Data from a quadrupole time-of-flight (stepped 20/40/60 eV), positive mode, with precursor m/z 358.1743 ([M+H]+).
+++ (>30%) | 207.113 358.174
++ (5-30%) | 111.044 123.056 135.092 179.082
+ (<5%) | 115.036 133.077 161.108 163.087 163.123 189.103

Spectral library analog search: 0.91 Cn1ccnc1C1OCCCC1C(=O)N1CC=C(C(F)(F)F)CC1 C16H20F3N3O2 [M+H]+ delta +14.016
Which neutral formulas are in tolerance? C17H22F3N3O2 (+1.7 ppm), C19H23N3O4 (-5.1 ppm), C10H25FN7O4P (-5.4 ppm), C13H18F3N9 (+9.2 ppm); 56 CHNOPSFCl formulas within 10 ppm
Identify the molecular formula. C17H22F3N3O2
What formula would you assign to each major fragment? 207.113 C11H15N2O2+, 189.103 C11H13N2O+, 179.082 C9H11N2O2+, 161.108 C10H13N2+, 135.092 C8H11N2+, 133.077 C8H9N2+, 123.056 C6H7N2O+, 111.044 C6H7O2+
What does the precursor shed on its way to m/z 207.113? C6H8F3N
Functional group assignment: amide, imidazole, trifluoromethyl
Which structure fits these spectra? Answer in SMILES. CCn1ccnc1C1OCCCC1C(=O)N1CC=C(C(F)(F)F)CC1
